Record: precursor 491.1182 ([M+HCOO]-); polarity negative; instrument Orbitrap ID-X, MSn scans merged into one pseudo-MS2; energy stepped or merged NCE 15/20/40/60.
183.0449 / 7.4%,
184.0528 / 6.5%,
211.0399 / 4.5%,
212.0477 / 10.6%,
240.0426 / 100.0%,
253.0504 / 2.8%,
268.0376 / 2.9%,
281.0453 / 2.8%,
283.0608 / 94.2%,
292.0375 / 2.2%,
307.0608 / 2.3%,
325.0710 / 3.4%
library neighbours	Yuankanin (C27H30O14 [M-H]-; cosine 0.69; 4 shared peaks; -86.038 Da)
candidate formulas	C24H16F2N4O3 (+2.1 ppm), C22H22O10 (-2.9 ppm), C24H25ClFO3P (-3.1 ppm), C29H19ClN2O (+3.2 ppm), C28H19N2O2P (+3.5 ppm); 155 CHNOPSFCl formulas within 5 ppm
formula	C22H22O10
fragments	325.0710 C18H13O6-; 283.0608 C16H11O5-; 240.0426 C14H8O4-
class	Anthracenes
np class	Polyketides; Polycyclic aromatic polyketides
smiles	COc1cc(OC2OC(CO)C(O)C(O)C2O)c2c(c1)C(=O)c1cc(C)cc(O)c1C2=O
name	Rheochrysin
main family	Polygonaceae
